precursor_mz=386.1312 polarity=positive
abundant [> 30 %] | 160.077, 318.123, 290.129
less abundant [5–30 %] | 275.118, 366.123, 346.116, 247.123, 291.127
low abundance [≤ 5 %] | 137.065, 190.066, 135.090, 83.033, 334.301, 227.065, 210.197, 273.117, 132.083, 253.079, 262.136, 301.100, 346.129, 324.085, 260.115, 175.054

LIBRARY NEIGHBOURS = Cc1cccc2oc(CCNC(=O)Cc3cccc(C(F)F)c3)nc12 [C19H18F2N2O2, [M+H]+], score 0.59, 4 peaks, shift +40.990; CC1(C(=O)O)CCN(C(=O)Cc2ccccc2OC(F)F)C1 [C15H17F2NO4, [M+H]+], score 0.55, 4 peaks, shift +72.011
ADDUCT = [M+H]+
FORMULA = C20H17F2N3O3
PRECURSOR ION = C20H18F2N3O3+
FRAGMENTS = 366.123 C20H17FN3O3+, 346.116 C20H16N3O3+, 318.123 C19H16N3O2+, 290.129 C18H16N3O+, 275.118 C18H15N2O+, 247.123 C17H15N2+, 135.090 C8H11N2+
SMILES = CC(NC(=O)c1cc2c(OC(F)F)cccc2[nH]1)c1ccc2c(c1)CC(=O)N2
INSTRUMENT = Bruker timsTOF Pro 2
COLLISION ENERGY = 20 eV
CCS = 285.5
